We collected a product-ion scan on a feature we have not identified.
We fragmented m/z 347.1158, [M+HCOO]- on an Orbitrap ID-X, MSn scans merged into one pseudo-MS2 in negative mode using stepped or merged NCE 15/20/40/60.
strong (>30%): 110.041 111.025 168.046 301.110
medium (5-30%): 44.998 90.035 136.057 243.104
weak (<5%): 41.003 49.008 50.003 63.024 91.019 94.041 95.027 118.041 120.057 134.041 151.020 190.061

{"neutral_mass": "302.1179", "precursor_ion": "C16H16FN4O4-", "fragments": "301.110 C15H14FN4O2-, 243.104 C13H12FN4-, 168.046 C8H7FNO2-, 136.057 C8H7FN-, 111.025 C6H4FO-", "neutral_losses": "CH2O2 (formic acid from the adduct) to 301.110", "formula": "C15H15FN4O2", "rdbe": "10", "groups": "amide, benzene ring, aryl fluoride", "name": "2-(4-fluorophenoxy)-N-[1-(pyrazin-2-yl)azetidin-3-yl]acetamide", "smiles": "c1(F)ccc(OCC(=O)NC2CN(c3cnccn3)C2)cc1"}
